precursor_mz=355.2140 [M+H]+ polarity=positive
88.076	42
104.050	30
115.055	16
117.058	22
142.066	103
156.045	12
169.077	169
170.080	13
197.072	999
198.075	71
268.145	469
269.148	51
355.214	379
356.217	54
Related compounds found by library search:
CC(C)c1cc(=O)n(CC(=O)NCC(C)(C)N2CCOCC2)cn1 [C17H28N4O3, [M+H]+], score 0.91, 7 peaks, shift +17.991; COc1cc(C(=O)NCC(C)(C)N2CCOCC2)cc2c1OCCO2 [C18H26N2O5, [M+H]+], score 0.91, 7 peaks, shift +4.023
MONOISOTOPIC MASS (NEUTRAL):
354.2056
Assigned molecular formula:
C20H26N4O2
Substructure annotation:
amide; tertiary amine; benzene ring; morpholine; pyrimidine
Name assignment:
4-methyl-N-[2-methyl-2-(morpholin-4-yl)propyl]-2-phenylpyrimidine-5-carboxamide
Structure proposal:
Cc1nc(-c2ccccc2)ncc1C(=O)NCC(C)(C)N1CCOCC1
Which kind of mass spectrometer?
Bruker timsTOF Pro 2
Collision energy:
20/40/60 eV combined
